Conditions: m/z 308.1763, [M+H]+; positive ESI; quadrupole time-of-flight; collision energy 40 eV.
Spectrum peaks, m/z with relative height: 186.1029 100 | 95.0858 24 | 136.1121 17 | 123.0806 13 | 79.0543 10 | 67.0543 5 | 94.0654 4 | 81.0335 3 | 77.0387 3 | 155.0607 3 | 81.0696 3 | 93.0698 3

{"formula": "C19H21N3O", "groups": "amide, benzene ring", "smiles": "CN(C(=O)C1C2CCCCC21)c1ccc(-c2ccccc2)nn1"}
